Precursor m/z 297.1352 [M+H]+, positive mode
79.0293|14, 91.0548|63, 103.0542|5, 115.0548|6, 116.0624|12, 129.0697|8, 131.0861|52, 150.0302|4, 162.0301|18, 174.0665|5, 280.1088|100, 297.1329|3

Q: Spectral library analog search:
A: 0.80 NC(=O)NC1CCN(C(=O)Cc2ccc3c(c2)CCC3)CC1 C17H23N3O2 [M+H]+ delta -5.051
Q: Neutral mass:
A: 296.1273
Q: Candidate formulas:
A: C13H25FO2S2 (-0.3 ppm), C16H16N4O2 (+2.0 ppm), C13H22F2O3S (+7.3 ppm), C9H21FN6S2 (+8.8 ppm), C13H26ClO3P (-9.7 ppm); 28 CHNOPSFCl formulas within 10 ppm
Q: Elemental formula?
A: C16H16N4O2
Q: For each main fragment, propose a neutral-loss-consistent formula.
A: 280.1088 C16H14N3O2+, 131.0861 C10H11+, 91.0548 C7H7+
Q: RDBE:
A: 11
Q: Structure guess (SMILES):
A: NC(=O)c1nccnc1C(=O)N1CCC(c2ccccc2)C1
Q: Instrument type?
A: Bruker timsTOF Pro 2
Q: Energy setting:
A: stepped 20/40/60 eV
Q: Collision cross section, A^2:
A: 168.2
